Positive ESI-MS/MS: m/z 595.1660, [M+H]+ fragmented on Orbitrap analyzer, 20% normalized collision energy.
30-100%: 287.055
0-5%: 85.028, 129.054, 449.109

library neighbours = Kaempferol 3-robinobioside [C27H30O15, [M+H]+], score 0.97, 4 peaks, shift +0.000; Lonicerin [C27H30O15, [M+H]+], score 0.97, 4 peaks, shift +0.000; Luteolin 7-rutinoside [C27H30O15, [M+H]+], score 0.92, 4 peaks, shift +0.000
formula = C27H30O15
